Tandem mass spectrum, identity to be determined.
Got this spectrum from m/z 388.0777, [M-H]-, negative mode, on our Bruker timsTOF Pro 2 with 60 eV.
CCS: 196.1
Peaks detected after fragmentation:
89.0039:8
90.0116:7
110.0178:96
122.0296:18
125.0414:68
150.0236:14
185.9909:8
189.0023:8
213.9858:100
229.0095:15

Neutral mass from [M-H]-: 388.0777 + 1.0073 = 389.0850 Da.
Mass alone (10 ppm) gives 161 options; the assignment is C18H16FN3O4S, error +1.1 ppm, RDBE 12.
Observed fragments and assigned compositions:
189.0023 C7H6FO3S-, loss of C11H9N3O
125.0414 C7H6FO-, loss of C11H9N3O3S
Everything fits N-[5-(2,3-dihydro-1H-inden-5-yl)-1,3,4-oxadiazol-2-yl]-4-fluoro-3-methoxybenzene-1-sulfonamide, C18H16FN3O4S, SMILES COc1cc(S(=O)(=O)Nc2nnc(-c3ccc4c(c3)CCC4)o2)ccc1F.
